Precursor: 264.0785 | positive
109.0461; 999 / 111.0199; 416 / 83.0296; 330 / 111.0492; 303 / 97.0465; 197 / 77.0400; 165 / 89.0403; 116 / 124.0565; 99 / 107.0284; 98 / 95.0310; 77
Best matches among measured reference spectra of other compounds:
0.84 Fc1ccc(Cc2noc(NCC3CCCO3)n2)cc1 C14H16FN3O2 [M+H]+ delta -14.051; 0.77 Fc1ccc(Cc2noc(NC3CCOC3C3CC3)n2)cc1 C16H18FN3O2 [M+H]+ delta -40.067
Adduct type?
[M+H]+
State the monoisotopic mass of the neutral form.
263.0706
What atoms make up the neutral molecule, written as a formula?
C12H10FN3O3
Label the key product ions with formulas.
124.0565 C7H7FN+; 111.0492 C6H6FN+; 109.0461 C7H6F+; 107.0284 C7H4F+; 97.0465 C6H6F+
Which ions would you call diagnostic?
109.0461 = fluorobenzyl
Can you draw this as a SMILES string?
Cc1cc(F)cc(NC(=O)C(=O)Nc2ccon2)c1
Instrument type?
Bruker timsTOF Pro 2
CE:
60 eV
Collision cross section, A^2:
162.2
